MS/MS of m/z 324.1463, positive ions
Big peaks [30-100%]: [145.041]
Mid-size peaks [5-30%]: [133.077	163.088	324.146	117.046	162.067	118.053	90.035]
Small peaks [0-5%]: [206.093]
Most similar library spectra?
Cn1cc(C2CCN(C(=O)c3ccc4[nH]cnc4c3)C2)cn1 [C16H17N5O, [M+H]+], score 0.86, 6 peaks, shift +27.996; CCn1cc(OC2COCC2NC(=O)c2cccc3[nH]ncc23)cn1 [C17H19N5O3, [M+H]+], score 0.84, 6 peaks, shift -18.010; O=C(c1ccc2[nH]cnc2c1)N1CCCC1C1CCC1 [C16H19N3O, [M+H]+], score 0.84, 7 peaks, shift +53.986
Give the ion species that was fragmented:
[M+H]+
Which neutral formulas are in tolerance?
C17H17N5O2 (+2.5 ppm), C9H21F4N5OS (-3.9 ppm), C12H23FN3O4P (-6.2 ppm), C11H22ClN5O4 (+9.3 ppm); 35 CHNOPSFCl formulas within 10 ppm
Based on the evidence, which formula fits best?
C17H17N5O2
Sum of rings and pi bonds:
12
Connectivity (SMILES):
O=C(NC1(c2ncccn2)CCOCC1)c1ccc2cccnn12
Proposed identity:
N-[4-(pyrimidin-2-yl)oxan-4-yl]pyrrolo[1,2-b]pyridazine-7-carboxamide
Which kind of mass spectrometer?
Bruker timsTOF Pro 2
Energy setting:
20/40/60 eV combined
CCS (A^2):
171.8
